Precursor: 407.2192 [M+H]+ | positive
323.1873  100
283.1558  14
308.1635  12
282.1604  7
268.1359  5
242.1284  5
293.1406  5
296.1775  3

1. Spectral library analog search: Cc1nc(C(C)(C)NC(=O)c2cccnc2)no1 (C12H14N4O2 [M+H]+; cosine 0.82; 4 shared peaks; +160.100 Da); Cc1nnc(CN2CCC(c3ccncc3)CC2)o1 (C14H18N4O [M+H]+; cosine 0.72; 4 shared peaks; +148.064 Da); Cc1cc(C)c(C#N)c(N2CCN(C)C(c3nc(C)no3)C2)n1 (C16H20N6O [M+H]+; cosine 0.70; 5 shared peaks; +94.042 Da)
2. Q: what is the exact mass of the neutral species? 406.2117
3. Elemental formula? C22H26N6O2
4. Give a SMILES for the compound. c1(NC(CC)c2nc(C)no2)cc(C)nc2c(-c3ccc(OC)cc3C)c(C)nn12
5. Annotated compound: Verucerfont
6. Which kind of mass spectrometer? Orbitrap ID-X
7. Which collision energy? NCE 45%
